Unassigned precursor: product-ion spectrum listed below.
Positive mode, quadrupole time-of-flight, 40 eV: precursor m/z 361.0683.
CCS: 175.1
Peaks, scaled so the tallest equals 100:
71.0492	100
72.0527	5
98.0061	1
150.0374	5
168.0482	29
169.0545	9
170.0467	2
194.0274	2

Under [M+H]+, neutral M equals 361.0683 - 1.0073 = 360.0610 Da.
formula_candidates=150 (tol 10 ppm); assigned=C17H16N2O3S2; error=+2.2 ppm; rdbe=11
Top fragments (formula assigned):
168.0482 C8H10NOS+, loss of C9H7NO2S
150.0374 C8H8NS+, loss of C9H9NO3S
71.0492 C4H7O+, loss of C13H10N2O2S2
Matched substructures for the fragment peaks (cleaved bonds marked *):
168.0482 *Cc1csc(C2CCCO2)n1
71.0492 *C1CCCO1
Assigned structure c1(Oc2nccs2)ccc(OCc2csc(C3CCCO3)n2)cc1; molecular formula C17H16N2O3S2.
Isomeric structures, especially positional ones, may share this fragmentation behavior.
